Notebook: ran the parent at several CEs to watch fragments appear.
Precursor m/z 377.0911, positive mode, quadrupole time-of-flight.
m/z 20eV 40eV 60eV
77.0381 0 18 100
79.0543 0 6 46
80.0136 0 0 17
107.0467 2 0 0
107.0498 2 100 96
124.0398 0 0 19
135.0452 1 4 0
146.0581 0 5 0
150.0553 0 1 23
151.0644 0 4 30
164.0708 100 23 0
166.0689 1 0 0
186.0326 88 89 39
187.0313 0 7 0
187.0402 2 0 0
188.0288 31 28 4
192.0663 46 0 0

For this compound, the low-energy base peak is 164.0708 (C9H10NO2+) and the high-energy base peak is 77.0381 (C6H5+).
Fragmented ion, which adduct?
[M+H]+
Fragmentation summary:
192.0663 C10H10NO3+; 186.0326 C8H9ClNO2+; 164.0708 C9H10NO2+; 150.0553 C8H8NO2+; 107.0498 C7H7O+; 80.0136 C4H2NO+; 79.0543 C6H7+; 77.0381 C6H5+
Formula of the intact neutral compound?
C18H17ClN2O5
Structure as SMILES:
C(=O)(COc1ccccc1)NCC(=O)Nc1cc2c(cc1Cl)OCCO2
Structure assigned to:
N-{[(7-chloro-2,3-dihydro-1,4-benzodioxin-6-yl)carbamoyl]methyl}-2-phenoxyacetamide
